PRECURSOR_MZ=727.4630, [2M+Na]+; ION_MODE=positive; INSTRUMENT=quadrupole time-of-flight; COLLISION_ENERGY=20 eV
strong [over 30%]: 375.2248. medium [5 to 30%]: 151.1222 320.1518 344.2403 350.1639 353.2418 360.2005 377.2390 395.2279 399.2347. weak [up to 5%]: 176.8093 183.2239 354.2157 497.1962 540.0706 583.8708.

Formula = C19H32N2O4
Smiles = CC(C)(C)C(=O)NC1CCC(C(=O)N2CCOC3(CCOC3)C2)CC1
Name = N-(4-{2,6-dioxa-9-azaspiro[4.5]decane-9-carbonyl}cyclohexyl)-2,2-dimethylpropanamide
